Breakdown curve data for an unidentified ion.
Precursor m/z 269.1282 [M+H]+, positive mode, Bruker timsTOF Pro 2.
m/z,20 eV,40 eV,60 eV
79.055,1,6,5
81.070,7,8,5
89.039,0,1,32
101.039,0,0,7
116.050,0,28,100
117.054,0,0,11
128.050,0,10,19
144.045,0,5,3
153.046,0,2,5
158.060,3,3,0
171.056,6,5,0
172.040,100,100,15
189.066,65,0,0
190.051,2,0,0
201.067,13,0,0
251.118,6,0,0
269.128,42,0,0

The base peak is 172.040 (C10H6NO2+) when the collision energy is low and 116.050 (C8H6N+) when it is high.
1. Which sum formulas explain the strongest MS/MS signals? 201.067 C11H9N2O2+, 189.066 C10H9N2O2+, 172.040 C10H6NO2+, 128.050 C9H6N+, 116.050 C8H6N+
2. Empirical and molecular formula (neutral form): C16H16N2O2
3. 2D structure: O=C(NCC1C2CCC21)c1cc2ccccc2[nH]c1=O
